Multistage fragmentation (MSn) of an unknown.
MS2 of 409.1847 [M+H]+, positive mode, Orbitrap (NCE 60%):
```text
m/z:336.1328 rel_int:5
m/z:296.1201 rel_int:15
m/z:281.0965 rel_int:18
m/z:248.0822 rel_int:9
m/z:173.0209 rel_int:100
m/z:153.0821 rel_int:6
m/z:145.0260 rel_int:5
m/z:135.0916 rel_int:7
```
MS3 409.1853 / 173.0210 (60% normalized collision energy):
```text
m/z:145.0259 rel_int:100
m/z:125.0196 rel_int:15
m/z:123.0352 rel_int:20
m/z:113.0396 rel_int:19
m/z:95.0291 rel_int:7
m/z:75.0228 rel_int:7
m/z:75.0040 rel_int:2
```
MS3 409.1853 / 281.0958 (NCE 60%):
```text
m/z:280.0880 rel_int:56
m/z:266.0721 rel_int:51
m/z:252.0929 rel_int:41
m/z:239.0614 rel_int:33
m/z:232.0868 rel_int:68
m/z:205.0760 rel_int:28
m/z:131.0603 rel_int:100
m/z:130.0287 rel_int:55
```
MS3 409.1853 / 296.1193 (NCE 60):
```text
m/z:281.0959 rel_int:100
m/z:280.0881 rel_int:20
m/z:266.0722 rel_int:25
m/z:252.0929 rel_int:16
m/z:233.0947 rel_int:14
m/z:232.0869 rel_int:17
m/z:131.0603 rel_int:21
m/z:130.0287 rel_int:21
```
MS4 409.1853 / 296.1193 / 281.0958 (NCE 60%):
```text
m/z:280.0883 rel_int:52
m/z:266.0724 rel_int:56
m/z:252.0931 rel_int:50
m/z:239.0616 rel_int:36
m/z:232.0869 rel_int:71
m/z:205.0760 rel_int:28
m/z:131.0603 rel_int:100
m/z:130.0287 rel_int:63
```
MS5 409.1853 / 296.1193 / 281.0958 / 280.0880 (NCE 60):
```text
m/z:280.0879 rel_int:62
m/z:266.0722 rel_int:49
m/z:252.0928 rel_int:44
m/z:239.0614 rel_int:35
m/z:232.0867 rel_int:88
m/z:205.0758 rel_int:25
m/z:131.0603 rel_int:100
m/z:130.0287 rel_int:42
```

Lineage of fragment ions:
C20H24F3N4O2+, minus C12H20N4O gives C8H4F3O+
C20H24F3N4O2+, minus C3H9F2NO gives C17H15FN3O+, minus CH3 gives C16H12FN3O+, minus H gives C16H11FN3O+
1. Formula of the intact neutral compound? C20H23F3N4O2
2. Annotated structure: c1ccc(C(=O)N2CCc3nc(CNC(=O)CC)n(CC)c3C2)c(C(F)(F)F)c1
